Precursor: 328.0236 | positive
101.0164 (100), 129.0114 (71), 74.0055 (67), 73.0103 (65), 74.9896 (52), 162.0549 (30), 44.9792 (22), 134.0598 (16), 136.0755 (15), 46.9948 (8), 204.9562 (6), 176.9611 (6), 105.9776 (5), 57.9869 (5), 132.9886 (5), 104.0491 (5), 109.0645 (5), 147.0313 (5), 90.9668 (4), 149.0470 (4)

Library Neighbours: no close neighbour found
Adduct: [M+H]+
Formula: C12H13N3O2S3
Precursor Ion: C12H14N3O2S3+
Fragments: 162.0549 C9H8NO2+, 74.9896 C2H3OS+, 74.0055 C2H4NS+
Rdbe: 8
Groups: amide; methoxy; thioether; benzene ring
Smiles: COc1ccc(NC(=O)CSc2nnc(SC)s2)cc1
Instrument: Orbitrap ID-X
Collision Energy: NCE 60%
